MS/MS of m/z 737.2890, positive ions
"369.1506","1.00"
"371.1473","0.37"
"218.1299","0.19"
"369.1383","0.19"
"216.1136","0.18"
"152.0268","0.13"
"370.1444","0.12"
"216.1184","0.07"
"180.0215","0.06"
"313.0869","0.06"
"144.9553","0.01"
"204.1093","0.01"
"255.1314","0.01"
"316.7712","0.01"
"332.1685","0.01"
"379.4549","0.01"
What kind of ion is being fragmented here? [2M+H]+
Which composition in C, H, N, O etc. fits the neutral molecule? C20H21ClN4O
Elucidated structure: Cn1nc(C(C)(C)C)c2cc(C(=O)N3Cc4cccc(Cl)c4C3)cnc21
Which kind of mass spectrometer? Bruker timsTOF Pro 2
CE: 60 eV
Collision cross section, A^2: 270.2
